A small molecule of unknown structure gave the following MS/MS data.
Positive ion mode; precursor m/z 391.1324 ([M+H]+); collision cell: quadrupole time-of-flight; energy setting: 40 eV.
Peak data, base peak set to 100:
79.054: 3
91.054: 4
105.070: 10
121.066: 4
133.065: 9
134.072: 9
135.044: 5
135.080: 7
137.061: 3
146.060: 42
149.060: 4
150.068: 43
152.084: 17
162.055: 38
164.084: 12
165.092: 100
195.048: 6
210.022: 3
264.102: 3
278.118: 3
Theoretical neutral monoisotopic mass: 390.1249
Give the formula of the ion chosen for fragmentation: C19H23N2O5S+
Which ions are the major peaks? 165.092 C10H13O2+, 164.084 C10H12O2+, 162.055 C9H8NO2+, 152.084 C9H12O2+, 150.068 C9H10O2+, 146.060 C9H8NO+, 133.065 C9H9O+, 105.070 C8H9+
Interpret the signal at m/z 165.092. C10H13O2+
If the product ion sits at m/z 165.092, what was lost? C9H10N2O3S
Characteristic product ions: 121.066 = methoxybenzyl
Q: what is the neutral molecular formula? C19H22N2O5S
RDB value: 10
Functional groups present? lactam; methoxy; sulfonamide; benzene ring
Canonical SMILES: COc1ccc(CCNS(=O)(=O)c2ccc3c(c2)CC(=O)N3C)cc1OC
